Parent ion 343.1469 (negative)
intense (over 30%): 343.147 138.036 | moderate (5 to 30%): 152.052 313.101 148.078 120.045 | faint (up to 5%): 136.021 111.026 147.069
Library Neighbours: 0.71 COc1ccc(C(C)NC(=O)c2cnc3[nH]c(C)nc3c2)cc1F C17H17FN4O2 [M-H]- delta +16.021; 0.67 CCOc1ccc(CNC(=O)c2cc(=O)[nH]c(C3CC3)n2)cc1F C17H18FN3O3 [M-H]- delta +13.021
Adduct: [M-H]-
Formula: C19H21FN2O3
Fragments: 313.101 C17H14FN2O3-, 152.052 C8H7FNO-, 120.045 C7H6NO-
Smiles: COc1ccc(C(C)NC(=O)c2cc3c([nH]c2=O)CCCC3)cc1F
Instrument: Bruker timsTOF Pro 2
Collision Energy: 20/40/60 eV combined
Ccs: 192.0
